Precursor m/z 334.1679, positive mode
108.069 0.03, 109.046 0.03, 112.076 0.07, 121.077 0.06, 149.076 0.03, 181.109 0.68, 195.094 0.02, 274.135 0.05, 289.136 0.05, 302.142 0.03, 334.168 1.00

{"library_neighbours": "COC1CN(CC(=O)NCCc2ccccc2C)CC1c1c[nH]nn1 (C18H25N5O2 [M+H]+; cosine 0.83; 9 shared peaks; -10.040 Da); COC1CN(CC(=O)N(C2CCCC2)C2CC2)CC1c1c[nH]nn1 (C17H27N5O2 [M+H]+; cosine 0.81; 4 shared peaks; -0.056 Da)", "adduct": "[M+H]+", "formula": "C16H20FN5O2", "precursor_ion": "C16H21FN5O2+", "fragments": "181.109 C8H13N4O+; 112.076 C6H10NO+", "diagnostic_ions": "109.046 = fluorobenzyl", "groups": "amide; methoxy; tertiary amine; benzene ring; pyrrolidine; aryl fluoride", "smiles": "COC1CN(CC(=O)NCc2ccccc2F)CC1c1c[nH]nn1", "name": "N-[(2-fluorophenyl)methyl]-2-[(3S,4S)-3-methoxy-4-(1H-1,2,3-triazol-4-yl)pyrrolidin-1-yl]acetamide", "instrument": "Bruker timsTOF Pro 2", "collision_energy": "20 eV", "ccs": "183.0"}
